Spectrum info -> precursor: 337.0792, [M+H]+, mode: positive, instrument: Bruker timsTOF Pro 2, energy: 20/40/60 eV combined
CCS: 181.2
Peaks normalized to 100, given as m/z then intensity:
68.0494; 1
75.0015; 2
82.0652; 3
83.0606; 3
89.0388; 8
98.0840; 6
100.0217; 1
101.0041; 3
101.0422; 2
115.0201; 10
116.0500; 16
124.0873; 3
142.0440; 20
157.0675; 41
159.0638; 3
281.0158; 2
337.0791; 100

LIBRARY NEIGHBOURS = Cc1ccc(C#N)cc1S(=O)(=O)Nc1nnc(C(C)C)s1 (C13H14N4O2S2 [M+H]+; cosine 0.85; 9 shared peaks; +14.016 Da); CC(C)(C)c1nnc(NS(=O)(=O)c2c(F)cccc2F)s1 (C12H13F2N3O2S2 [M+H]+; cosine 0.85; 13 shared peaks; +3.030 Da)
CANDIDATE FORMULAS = C14H16N4O2S2 (+1.4 ppm), C12H15F6O2P (+1.6 ppm), C14H13FN4O3S (+8.0 ppm); 110 CHNOPSFCl formulas within 10 ppm
FORMULA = C14H16N4O2S2
RDBE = 9
SMILES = C(C)(C)(C)c1nnc(NS(=O)(=O)c2ccc(C#N)cc2C)s1
